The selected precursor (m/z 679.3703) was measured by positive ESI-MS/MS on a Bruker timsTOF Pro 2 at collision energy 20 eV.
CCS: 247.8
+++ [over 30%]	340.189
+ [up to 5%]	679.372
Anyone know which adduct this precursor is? [2M+H]+
State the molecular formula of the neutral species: C17H21N7O
Assign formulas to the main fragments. 340.189 C17H22N7O+
